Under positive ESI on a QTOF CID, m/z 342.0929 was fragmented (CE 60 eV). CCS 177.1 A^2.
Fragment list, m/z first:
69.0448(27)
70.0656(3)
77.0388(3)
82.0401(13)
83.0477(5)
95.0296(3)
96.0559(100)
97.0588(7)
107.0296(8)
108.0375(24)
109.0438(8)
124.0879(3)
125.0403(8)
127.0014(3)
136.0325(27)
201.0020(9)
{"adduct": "[M+H]+", "formula": "C14H16FN3O4S", "smiles": "S(=O)(=O)(Nc1cnn(CCC)c1)c1cc(C(=O)O)cc(F)c1C"}
